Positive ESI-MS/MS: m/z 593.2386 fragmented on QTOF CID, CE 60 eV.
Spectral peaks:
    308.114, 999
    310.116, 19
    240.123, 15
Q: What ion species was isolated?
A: [2M+Na]+
Q: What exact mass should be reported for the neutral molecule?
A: 285.1244
Q: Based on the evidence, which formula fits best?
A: C13H20ClN3O2
